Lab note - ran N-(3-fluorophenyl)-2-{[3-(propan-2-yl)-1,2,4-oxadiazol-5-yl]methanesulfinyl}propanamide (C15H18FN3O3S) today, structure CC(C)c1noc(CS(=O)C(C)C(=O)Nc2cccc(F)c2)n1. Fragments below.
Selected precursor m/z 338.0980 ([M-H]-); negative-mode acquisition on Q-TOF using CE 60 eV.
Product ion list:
ion 110.041: 100, ion 109.040: 26, ion 90.034: 13, ion 124.064: 4.
